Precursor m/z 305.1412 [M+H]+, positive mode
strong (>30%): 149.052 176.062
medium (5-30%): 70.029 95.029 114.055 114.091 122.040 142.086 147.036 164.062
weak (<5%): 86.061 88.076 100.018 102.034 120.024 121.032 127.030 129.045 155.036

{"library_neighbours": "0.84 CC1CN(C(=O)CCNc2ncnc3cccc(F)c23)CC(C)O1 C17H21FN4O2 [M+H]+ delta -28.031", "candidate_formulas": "C15H17FN4O2 (+1.2 ppm), C13H22FN2O3P (-4.2 ppm), C14H21FO6 (+5.6 ppm), C9H19F3N4O4 (-6.3 ppm); 35 CHNOPSFCl formulas within 10 ppm", "formula": "C15H17FN4O2", "precursor_ion": "C15H18FN4O2+", "groups": "amide; benzene ring; morpholine; pyrimidine; aryl fluoride", "name": "3-[(5-fluoroquinazolin-4-yl)amino]-1-(morpholin-4-yl)propan-1-one", "smiles": "O=C(CCNc1ncnc2cccc(F)c12)N1CCOCC1", "instrument": "Bruker timsTOF Pro 2", "collision_energy": "60 eV", "ccs": "170.8"}
